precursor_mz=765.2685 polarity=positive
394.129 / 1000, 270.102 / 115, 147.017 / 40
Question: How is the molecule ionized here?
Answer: [2M+Na]+
Question: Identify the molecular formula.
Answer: C18H18FN5O3
Question: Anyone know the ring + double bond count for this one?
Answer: 12
Question: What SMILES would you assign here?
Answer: Cc1cc(NC(=O)N2CCCC(c3nc(-c4ccc(F)cc4)no3)C2)no1
Question: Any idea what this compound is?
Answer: 3-[3-(4-fluorophenyl)-1,2,4-oxadiazol-5-yl]-N-(5-methyl-1,2-oxazol-3-yl)piperidine-1-carboxamide
Question: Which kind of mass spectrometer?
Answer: Bruker timsTOF Pro 2
Question: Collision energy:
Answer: stepped 20/40/60 eV
Question: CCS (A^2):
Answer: 256.5
